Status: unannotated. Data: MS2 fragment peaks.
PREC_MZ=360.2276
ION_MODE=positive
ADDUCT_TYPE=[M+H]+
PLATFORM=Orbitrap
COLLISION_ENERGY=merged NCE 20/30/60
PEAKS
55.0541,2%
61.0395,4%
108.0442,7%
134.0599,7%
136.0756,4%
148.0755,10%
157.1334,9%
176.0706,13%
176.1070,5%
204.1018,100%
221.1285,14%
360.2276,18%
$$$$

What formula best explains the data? C20H29N3O3. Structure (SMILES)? CCOc1ccc(N2CC(NC(=O)NC3CCCCC3C)CC2=O)cc1.
